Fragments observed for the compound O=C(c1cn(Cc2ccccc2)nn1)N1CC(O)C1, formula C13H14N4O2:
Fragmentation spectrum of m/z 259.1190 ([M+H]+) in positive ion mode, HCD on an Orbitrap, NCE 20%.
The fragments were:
91.054:100[C7H7+] 158.060:55 100.039:20[C4H6NO2+] 159.092:7 130.065:6 259.119:5[C13H15N4O2+] 70.029:4[C3H4NO+] 231.113:4 160.076:3 74.060:3[C3H8NO+] 84.044:3[C4H6NO+] 98.060:3
